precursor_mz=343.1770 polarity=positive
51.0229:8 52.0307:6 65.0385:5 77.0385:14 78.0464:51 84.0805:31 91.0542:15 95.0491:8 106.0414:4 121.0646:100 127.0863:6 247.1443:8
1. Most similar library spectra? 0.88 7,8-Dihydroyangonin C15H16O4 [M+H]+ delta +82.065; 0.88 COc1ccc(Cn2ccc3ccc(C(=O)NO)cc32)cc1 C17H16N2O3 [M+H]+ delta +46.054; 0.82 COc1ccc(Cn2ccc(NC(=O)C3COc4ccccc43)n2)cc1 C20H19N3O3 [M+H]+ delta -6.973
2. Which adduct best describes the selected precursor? [M+H]+
3. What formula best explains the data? C18H22N4O3
4. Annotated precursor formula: C18H23N4O3+
5. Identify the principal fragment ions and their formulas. 121.0646 C8H9O+, 84.0805 C5H10N+, 78.0464 C6H6+
6. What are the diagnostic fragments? 121.0646 = methoxybenzyl; 91.0542 = benzyl/tropylium; 84.0805 = tetrahydropyridinium (piperidine type); 77.0385 = phenyl
7. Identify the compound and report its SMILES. COc1ccc(CNC(=O)N2CCCC(Oc3cnccn3)C2)cc1
8. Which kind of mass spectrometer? Orbitrap ID-X, MSn scans merged into one pseudo-MS2
9. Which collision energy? NCE 15/20/40/60 merged
